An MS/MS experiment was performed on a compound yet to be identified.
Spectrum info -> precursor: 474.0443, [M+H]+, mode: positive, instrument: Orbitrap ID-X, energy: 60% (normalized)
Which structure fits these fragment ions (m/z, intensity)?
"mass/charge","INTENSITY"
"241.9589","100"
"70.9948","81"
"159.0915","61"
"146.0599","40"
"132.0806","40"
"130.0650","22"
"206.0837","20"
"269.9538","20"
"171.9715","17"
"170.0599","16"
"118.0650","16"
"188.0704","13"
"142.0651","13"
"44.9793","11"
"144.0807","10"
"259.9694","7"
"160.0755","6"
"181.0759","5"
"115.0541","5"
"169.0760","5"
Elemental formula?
C22H17Cl2N3O3S
Report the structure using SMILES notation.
O=C(Cc1csc(-c2c(Cl)cccc2Cl)n1)NC(Cc1c[nH]c2ccccc12)C(=O)O
